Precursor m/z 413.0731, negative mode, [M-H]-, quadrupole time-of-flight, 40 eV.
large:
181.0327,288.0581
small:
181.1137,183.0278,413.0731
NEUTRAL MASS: 414.0805
FORMULA: C21H19ClN2O3S
PRECURSOR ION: C21H18ClN2O3S-
RDBE: 13
SMILES: O=c1ccc(NS(=O)(=O)c2ccc3c(c2)CCC3)cn1Cc1ccccc1Cl
